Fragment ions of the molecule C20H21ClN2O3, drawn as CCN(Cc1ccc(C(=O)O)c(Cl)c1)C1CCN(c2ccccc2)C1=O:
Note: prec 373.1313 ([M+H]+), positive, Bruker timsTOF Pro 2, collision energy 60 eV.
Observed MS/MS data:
+++ [above 30% of base peak]: 141.011. ++ [5-30%]: 77.040,105.034,106.066,160.076,169.006. + [below 5%]: 91.055,118.066,165.071,193.089,194.097,256.053,274.063.
